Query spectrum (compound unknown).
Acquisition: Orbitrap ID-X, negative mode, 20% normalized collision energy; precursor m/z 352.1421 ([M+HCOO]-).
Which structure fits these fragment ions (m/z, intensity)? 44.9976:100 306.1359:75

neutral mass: 307.1433
precursor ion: C18H18N5O3-
neutral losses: CH2O2 (formic acid from the adduct) to 306.1359
formula: C17H17N5O
groups: amide, aniline nitrogen, benzene ring, pyrimidine
smiles: O=C(NCCn1cccc1)c1cccc(Nc2ncccn2)c1
